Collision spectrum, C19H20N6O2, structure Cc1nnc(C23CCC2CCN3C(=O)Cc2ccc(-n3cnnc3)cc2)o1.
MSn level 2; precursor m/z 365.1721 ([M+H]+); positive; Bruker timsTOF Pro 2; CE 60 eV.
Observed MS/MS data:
large [> 30 %]: 131.058 159.079 186.066 [C10H8N3O+]
medium [5–30 %]: 89.039 [C7H5+] 90.047 [C7H6+] 96.081 [C6H10N+] 132.066 280.119
